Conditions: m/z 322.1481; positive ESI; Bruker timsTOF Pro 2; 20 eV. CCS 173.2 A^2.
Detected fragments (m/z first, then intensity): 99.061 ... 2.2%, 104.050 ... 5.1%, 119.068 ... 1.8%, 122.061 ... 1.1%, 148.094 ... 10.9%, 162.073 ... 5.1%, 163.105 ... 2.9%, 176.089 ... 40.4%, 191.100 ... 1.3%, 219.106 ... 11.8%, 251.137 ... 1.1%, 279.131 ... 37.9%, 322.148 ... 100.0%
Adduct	[M+H]+
Formula	C15H17F2N5O
Smiles	CC1(CC(F)F)CN(C(=O)Cn2nnnc2-c2ccccc2)C1
